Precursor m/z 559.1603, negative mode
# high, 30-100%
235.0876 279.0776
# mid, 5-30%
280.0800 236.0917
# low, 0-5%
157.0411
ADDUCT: [2M-H]-
NEUTRAL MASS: 280.0848
FORMULA: C16H12N2O3
FRAGMENTS: 279.0776 C16H11N2O3-; 235.0876 C15H11N2O-
SMILES: c1ccc(C(=O)O)cc1C(=O)Nc1ccc2[nH]ccc2c1
NAME: 3-[(1H-indol-5-yl)carbamoyl]benzoic acid
INSTRUMENT: Bruker timsTOF Pro 2
COLLISION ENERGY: 40 eV
CCS: 232.8
